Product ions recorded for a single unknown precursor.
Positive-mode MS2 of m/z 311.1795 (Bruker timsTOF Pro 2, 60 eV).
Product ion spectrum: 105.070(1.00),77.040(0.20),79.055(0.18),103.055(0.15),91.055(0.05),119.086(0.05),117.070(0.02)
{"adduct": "[M+H]+", "formula": "C16H26N2O2S", "smiles": "CC(C)Cc1ccccc1CN1CCC(S(N)(=O)=O)CC1"}
